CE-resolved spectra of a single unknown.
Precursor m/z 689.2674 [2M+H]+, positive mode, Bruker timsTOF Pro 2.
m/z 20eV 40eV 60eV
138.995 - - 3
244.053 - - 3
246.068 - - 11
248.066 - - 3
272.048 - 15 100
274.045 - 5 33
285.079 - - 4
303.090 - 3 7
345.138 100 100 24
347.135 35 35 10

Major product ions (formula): 272.048 C15H11ClNO2+; 246.068 C14H13ClNO+. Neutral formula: C19H21ClN2O2. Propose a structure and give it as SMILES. Clc1ccccc1C(=O)Nc1ccc(C)c(C(=O)N(C)C(C)C)c1. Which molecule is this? 5-(2-chlorobenzamido)-N,2-dimethyl-N-(propan-2-yl)benzamide.
